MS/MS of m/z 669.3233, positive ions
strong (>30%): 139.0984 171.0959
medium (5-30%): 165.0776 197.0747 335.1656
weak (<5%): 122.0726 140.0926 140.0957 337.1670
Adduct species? [2M+H]+
Provide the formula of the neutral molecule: C15H22N6OS
Precursor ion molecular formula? C30H45N12O2S2+
Annotate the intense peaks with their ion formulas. 335.1656 C15H23N6OS+; 197.0747 C9H13N2OS+; 171.0959 C8H15N2S+; 165.0776 C7H9N4O+; 139.0984 C6H11N4+
Compound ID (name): 3-(5-ethyl-4-propyl-1,3-thiazol-2-yl)-1-({5H,6H,7H-pyrrolo[2,1-c][1,2,4]triazol-3-yl}methyl)urea
Write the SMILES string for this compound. CCCc1nc(NC(=O)NCc2nnc3n2CCC3)sc1CC
Which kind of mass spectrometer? Bruker timsTOF Pro 2
Which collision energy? 40 eV
CCS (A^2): 270.9
